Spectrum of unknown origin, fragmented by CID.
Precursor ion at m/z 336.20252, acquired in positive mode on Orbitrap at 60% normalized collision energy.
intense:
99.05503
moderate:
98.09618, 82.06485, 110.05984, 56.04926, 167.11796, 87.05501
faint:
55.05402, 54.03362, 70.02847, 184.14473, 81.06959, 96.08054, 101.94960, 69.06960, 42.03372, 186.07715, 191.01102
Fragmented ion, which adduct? [M+H]+
Elemental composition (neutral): C16H25N5O3
Can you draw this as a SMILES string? CCc1nc(CNC(=O)N2CCC(CN3CCNC3=O)CC2)co1
